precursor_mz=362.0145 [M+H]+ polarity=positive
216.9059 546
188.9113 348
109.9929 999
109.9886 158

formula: C14H17BrClNO3
fragments: 216.9059 C7H3BrClO+, 188.9113 C6H3BrCl+, 109.9929 C6H3Cl+
smiles: O=C(NCC1(CO)CCOCC1)c1ccc(Cl)cc1Br
name: 2-bromo-4-chloro-N-{[4-(hydroxymethyl)oxan-4-yl]methyl}benzamide
instrument: Bruker timsTOF Pro 2
collision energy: 60 eV
ccs: 171.2
